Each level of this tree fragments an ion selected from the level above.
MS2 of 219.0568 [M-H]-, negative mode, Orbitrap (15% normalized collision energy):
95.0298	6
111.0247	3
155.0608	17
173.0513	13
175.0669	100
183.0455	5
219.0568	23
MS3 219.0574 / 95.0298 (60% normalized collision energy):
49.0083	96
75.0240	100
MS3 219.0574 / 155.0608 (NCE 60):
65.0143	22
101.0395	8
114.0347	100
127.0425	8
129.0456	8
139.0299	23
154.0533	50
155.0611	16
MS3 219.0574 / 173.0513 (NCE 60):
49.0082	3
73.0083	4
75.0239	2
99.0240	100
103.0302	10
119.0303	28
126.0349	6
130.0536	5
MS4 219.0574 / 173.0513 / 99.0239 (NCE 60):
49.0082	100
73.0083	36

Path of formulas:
C11H8FN2O2-, minus C5H4N2O2 gives C6H4F-
C11H8FN2O2-, minus CHFO2 gives C10H7N2-
C11H8FN2O2-, minus CH2O2 gives C10H6FN2-
formula	C11H9FN2O2
smiles	Cn1cncc1-c1cc(F)ccc1C(=O)O
